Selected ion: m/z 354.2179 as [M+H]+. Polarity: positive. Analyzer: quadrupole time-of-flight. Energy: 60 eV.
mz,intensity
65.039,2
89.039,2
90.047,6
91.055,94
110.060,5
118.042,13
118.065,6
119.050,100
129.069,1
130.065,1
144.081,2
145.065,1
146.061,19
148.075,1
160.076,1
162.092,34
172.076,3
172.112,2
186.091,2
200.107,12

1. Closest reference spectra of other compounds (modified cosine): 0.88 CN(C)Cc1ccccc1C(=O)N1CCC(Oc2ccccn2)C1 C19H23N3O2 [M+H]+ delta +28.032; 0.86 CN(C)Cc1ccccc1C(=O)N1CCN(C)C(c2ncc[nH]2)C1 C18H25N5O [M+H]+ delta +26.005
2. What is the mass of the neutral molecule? 353.2103
3. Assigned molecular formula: C21H27N3O2
4. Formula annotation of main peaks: 162.092 C10H12NO+; 119.050 C8H7O+; 91.055 C7H7+
5. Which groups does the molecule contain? amide; tertiary amine; benzene ring; pyridine; piperidine
6. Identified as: dimethyl[(2-{4-[(3-methylpyridin-4-yl)oxy]piperidine-1-carbonyl}phenyl)methyl]amine
7. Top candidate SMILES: Cc1cnccc1OC1CCN(C(=O)c2ccccc2CN(C)C)CC1
